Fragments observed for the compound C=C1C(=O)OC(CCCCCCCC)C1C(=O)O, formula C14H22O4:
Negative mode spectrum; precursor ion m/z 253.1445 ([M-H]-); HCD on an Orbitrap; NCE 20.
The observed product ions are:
**major [> 30 %]** 209.1541 [C13H21O2-]
**moderate [5–30 %]** 253.1437 [C14H21O4-]	165.1645 [C12H21-]
**minor [≤ 5 %]** 57.0342 [C3H5O-]	141.1281 [C9H17O-]	163.1488 [C12H19-]
